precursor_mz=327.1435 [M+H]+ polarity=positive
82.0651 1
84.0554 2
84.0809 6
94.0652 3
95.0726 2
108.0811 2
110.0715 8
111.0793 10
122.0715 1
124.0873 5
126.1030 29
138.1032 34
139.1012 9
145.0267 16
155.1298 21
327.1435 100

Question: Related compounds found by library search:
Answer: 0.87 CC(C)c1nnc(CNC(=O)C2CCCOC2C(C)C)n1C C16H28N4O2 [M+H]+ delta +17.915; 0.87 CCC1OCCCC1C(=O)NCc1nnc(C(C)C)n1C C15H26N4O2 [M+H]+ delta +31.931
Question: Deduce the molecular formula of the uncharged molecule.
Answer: C15H17F3N4O
Question: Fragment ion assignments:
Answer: 155.1298 C7H15N4+; 145.0267 C7H4F3+; 126.1030 C6H12N3+
Question: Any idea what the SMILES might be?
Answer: CC(C)c1nnc(CNC(=O)Cc2cc(F)c(F)cc2F)n1C
Question: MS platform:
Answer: Bruker timsTOF Pro 2
Question: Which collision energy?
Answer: stepped 20/40/60 eV
Question: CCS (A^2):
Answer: 173.5
